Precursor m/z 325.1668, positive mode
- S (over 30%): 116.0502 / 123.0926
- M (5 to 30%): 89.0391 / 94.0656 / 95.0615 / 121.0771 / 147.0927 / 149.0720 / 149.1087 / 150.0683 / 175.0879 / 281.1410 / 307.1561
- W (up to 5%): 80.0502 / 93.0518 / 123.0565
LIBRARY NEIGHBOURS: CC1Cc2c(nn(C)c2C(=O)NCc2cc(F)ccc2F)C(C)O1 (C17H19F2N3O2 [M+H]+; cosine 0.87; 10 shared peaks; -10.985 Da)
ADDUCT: [M+H]+
FORMULA: C18H20N4O2
FRAGMENTS: 281.1410 C16H17N4O+; 149.1087 C9H13N2+; 149.0720 C8H9N2O+; 123.0926 C7H11N2+; 121.0771 C7H9N2+; 116.0502 C8H6N+; 95.0615 C5H7N2+; 89.0391 C7H5+
SMILES: CC1Cc2c(nn(C)c2C(=O)NCc2cccc(C#N)c2)C(C)O1
INSTRUMENT: Bruker timsTOF Pro 2
COLLISION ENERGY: 40 eV
CCS: 185.4
